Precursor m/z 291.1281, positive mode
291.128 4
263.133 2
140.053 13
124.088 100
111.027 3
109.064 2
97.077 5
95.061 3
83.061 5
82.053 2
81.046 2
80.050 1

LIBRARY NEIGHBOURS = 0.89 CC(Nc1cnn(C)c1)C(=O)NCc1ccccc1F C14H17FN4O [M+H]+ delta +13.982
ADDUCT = [M+H]+
FORMULA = C14H18N4OS
FRAGMENTS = 140.053 C7H10NS+; 124.088 C6H10N3+; 111.027 C6H7S+; 97.077 C5H9N2+; 83.061 C4H7N2+
SMILES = CC(Nc1cnn(C)c1)C(=O)N1CCc2sccc2C1
NAME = 2-[(1-methyl-1H-pyrazol-4-yl)amino]-1-{4H,5H,6H,7H-thieno[3,2-c]pyridin-5-yl}propan-1-one
INSTRUMENT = Bruker timsTOF Pro 2
COLLISION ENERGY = 20/40/60 eV combined
CCS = 169.4
